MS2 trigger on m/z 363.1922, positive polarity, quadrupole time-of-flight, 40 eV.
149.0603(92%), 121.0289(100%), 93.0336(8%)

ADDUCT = [M+H]+
FORMULA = C19H26N2O5
FRAGMENTS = 149.0603 C9H9O2+; 121.0289 C7H5O2+; 93.0336 C6H5O+
GROUPS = amide; benzene ring; piperidine
SMILES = CCOc1ccc(C(=O)N2CCC(NC(=O)C3COCCO3)CC2)cc1
